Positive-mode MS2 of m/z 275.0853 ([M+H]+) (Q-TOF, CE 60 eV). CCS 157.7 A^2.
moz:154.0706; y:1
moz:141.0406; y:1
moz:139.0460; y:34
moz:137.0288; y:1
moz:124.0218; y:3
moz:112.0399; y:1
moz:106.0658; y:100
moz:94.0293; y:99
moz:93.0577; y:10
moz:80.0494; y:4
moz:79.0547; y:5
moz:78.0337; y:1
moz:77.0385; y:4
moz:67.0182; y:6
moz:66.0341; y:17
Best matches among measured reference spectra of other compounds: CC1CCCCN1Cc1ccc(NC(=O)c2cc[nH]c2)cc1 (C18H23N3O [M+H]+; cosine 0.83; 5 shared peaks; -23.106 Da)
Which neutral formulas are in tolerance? C14H14N2O2S (+1.6 ppm), C13H19ClO2S (-5.1 ppm), C11H12F2N2O4 (+5.5 ppm), C8H17Cl2FN4O (+6.1 ppm), C9H20FO4PS (-8.7 ppm); 40 CHNOPSFCl formulas within 10 ppm
What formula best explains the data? C14H14N2O2S
Major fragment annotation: 139.0460 C7H9NS+, 106.0658 C7H8N+, 94.0293 C5H4NO+, 79.0547 C6H7+, 66.0341 C4H4N+
Count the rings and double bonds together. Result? 9
Compound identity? 3-hydroxy-N-methyl-N-[3-(methylsulfanyl)phenyl]pyridine-2-carboxamide
Elucidated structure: CSc1cccc(N(C)C(=O)c2ncccc2O)c1
